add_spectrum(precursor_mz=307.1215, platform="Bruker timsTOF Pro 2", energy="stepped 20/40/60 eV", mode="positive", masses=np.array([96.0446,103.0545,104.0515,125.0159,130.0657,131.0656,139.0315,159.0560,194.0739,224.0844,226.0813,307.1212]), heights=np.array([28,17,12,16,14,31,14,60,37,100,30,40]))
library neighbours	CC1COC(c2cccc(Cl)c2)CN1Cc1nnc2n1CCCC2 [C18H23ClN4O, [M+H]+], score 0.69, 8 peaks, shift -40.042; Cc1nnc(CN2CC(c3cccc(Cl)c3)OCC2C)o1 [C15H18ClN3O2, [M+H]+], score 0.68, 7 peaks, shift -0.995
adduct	[M+H]+
candidate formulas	C7H21ClFN6O2P (+2.0 ppm), C16H19ClN2O2 (+2.3 ppm), C15H19N2O3P (+2.9 ppm), C11H19FN4O3S (-6.4 ppm); 44 CHNOPSFCl formulas within 10 ppm
formula	C16H19ClN2O2
diagnostic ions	125.0159 = chlorobenzyl
groups	tertiary amine, benzene ring, morpholine, aryl chloride
smiles	Cc1cnc(CN2CC(c3cccc(Cl)c3)OCC2C)o1
